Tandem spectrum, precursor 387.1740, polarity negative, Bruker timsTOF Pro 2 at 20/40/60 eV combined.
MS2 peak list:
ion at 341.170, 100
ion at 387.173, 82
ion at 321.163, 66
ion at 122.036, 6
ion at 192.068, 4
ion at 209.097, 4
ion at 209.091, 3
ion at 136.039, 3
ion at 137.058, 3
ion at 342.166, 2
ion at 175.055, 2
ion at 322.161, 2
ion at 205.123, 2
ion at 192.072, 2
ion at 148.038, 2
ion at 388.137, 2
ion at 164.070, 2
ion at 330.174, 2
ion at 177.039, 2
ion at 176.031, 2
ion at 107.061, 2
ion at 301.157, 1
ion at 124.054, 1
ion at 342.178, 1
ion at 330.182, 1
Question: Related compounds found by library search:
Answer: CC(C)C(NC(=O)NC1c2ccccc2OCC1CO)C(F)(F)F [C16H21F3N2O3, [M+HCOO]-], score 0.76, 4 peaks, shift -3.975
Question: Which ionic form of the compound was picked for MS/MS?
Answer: [M+HCOO]-
Question: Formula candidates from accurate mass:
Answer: C18H28FO3P (-0.6 ppm), C17H24F2N2O3 (+0.9 ppm), C15H21F3N6 (-6.4 ppm), C10H27FN8S2 (-7.6 ppm); 44 CHNOPSFCl formulas within 10 ppm
Question: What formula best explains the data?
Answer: C17H24F2N2O3
Question: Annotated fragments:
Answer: 341.170 C17H23F2N2O3-, 122.036 C7H6O2-
Question: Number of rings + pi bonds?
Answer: 6
Question: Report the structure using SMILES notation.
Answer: COc1ccc(CNC(=O)NCC2CCC(F)(F)CC2)cc1OC
